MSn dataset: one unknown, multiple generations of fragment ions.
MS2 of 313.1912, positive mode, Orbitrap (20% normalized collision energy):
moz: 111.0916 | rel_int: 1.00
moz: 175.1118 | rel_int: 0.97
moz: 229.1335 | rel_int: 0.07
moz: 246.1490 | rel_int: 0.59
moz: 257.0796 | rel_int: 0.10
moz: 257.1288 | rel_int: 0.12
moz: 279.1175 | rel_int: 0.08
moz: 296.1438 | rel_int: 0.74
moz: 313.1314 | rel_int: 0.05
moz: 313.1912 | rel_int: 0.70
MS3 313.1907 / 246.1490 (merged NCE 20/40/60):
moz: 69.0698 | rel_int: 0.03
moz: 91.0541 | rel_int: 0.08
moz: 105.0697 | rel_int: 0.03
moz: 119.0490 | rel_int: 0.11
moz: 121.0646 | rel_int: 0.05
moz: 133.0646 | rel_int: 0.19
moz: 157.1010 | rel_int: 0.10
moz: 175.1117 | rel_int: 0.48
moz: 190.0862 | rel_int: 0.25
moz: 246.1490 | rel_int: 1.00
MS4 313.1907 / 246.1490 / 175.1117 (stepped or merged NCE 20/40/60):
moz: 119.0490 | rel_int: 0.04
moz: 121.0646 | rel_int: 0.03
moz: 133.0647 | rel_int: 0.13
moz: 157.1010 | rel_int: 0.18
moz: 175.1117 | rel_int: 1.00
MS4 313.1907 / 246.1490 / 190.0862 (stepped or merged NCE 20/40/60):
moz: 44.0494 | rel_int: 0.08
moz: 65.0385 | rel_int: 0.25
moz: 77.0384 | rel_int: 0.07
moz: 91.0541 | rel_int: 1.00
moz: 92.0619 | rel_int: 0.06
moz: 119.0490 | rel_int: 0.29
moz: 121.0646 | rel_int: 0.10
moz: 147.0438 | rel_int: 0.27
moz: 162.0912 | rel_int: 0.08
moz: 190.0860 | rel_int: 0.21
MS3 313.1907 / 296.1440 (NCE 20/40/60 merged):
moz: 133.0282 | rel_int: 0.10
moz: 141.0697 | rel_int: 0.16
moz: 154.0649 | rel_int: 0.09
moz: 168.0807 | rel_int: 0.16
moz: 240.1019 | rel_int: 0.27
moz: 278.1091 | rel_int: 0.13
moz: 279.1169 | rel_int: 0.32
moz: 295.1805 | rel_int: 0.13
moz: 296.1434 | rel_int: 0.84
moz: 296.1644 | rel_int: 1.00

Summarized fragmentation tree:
C19H25N2O2+, minus C4H5N gives C15H20NO2+, minus C3H5NO gives C12H15O+
C19H25N2O2+, minus C4H5N gives C15H20NO2+, minus C4H8 gives C11H12NO2+
Q: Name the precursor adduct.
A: [M+H]+
Q: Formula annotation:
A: C19H24N2O2
Q: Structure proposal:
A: CC1(C)CCc2cc(CC(=O)NCCn3cccc3)ccc2O1
